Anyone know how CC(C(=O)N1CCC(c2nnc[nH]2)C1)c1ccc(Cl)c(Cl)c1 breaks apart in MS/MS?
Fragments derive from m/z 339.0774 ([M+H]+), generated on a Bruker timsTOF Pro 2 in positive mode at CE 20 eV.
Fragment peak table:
- SMALL PEAKS (<5%): 110.072 [C5H8N3+]
- MID-SIZE PEAKS (5-30%): 172.993 [C8H7Cl2+] 321.069 [C15H15Cl2N4+]
- BIG PEAKS (>30%): 139.098 [C6H11N4+] 339.078 [C15H17Cl2N4O+]
